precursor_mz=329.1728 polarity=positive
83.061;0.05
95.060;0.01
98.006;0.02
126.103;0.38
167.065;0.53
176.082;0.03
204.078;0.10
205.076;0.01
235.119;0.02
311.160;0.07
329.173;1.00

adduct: [M+H]+
candidate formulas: C21H25FS (-1.8 ppm), C16H20N6O2 (+2.3 ppm), C8H25ClN10S (-5.4 ppm); 46 CHNOPSFCl formulas within 10 ppm
formula: C16H20N6O2
neutral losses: H2O (water) to 311.160
smiles: Cc1c(CC(=O)N(C)CCc2c[nH]cn2)c(C)nc2cc(=O)[nH]n12
name: 2-{5,7-dimethyl-2-oxo-1H,2H-pyrazolo[1,5-a]pyrimidin-6-yl}-N-[2-(1H-imidazol-4-yl)ethyl]-N-methylacetamide
instrument: Bruker timsTOF Pro 2
collision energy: 20 eV
ccs: 177.3
